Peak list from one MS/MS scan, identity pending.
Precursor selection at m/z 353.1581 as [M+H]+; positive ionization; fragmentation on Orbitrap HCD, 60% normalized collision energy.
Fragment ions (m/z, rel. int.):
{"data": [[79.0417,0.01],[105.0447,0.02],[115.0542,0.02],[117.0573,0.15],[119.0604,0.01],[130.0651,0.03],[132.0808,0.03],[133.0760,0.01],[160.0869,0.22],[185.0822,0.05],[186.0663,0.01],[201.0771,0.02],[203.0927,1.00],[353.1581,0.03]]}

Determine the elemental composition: C17H19F3N4O. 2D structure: Cn1nc(-c2cccnc2)cc1C(=O)NC1(C(F)(F)F)CCCCC1.
